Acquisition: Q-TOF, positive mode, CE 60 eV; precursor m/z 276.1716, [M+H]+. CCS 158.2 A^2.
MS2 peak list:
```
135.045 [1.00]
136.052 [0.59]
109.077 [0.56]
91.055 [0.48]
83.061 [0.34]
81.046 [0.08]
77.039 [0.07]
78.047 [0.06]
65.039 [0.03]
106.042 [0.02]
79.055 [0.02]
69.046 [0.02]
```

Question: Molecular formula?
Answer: C15H21N3O2
Question: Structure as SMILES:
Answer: COc1cccc(CNC(C)c2nccn2C)c1OC
